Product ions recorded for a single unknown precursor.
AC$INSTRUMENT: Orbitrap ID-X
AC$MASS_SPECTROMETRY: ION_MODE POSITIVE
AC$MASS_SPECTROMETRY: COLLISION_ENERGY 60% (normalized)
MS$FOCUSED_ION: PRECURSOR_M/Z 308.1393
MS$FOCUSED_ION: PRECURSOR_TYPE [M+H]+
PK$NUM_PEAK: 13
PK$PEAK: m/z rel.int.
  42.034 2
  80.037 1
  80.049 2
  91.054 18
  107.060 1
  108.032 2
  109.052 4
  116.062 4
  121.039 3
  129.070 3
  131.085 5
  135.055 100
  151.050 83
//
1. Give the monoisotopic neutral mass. 307.1321
2. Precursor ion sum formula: C18H18N3O2+
3. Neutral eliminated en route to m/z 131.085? C8H7N3O2
4. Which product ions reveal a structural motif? 91.054 = benzyl/tropylium
5. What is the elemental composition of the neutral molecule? C18H17N3O2
6. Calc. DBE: 12
7. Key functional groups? benzene ring; pyridine
8. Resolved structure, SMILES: C1CC1C(c1ccccc1)c1nc(-c2ccn(C)c(=O)c2)no1
